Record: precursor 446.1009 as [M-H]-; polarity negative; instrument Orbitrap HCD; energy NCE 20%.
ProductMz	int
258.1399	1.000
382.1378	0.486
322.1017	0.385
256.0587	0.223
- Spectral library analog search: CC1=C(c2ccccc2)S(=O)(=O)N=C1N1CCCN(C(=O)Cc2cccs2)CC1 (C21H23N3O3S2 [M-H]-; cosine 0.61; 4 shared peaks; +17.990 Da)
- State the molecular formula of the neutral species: C21H22FN3O3S2
- Assign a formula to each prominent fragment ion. 382.1378 C21H21FN3OS-; 322.1017 C18H16N3OS-; 258.1399 C15H17FN3-; 256.0587 C10H14N3OS2-
- What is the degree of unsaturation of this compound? 12
- Connectivity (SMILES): CC1=C(c2ccc(F)cc2)S(=O)(=O)N=C1N1CCCN(C(=O)Cc2ccsc2)CC1
- So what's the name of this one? 1-{4-[5-(4-FLUOROPHENYL)-4-METHYL-1,1-DIOXIDO-3-ISOTHIAZOLYL]-1,4-DIAZEPAN-1-YL}-2-(3-THIENYL)ETHANONE
